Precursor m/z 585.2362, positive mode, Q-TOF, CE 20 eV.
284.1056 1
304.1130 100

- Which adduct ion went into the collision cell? [2M+Na]+
- Composition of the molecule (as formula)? C15H17F2NO2
